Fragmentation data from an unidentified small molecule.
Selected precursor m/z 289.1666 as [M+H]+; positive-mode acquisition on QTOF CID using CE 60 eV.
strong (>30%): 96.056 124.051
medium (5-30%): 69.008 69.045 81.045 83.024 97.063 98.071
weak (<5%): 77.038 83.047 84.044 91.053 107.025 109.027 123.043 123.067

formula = C15H20N4O2
smiles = Cc1ccccc1OC(C)CNC(=O)Nc1ccn(C)n1
